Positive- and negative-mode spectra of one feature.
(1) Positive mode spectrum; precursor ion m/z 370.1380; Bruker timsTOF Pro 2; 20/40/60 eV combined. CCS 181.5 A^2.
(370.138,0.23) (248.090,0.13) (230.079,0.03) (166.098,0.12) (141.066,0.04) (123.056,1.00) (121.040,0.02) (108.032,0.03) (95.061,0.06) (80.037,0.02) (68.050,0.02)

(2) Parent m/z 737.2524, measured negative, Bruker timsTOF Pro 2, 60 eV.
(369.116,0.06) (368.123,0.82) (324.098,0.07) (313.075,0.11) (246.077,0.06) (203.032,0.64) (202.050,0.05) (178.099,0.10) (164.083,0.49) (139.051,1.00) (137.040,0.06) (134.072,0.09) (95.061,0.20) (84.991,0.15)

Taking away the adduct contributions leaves 369.1307 from 370.1380 as [M+H]+, 369.1298 from 737.2524 as [2M-H]-.
1. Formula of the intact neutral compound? C17H18F3N3O3
2. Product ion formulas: from the [M+H]+ precursor, 248.090 C11H13F3NO2+, 230.079 C11H11F3NO+, 166.098 C8H12N3O+, 123.056 C6H7N2O+, 108.032 C5H4N2O+
3. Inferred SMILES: CCc1nc[nH]c1C(=O)N1CCOC(c2cccc(OC(F)(F)F)c2)C1
4. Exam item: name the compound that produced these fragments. 4-(4-ethyl-1H-imidazole-5-carbonyl)-2-[3-(trifluoromethoxy)phenyl]morpholine
